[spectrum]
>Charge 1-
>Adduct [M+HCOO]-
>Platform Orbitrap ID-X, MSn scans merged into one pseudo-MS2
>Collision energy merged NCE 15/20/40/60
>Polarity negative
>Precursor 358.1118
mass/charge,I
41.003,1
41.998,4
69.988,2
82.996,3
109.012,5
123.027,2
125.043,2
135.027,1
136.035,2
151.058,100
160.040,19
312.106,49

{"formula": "C18H19NO2S", "groups": "amide; ketone; benzene ring; thiophene", "smiles": "CC(=O)c1cccc(NC(=O)c2csc3c2CCC(C)C3)c1"}
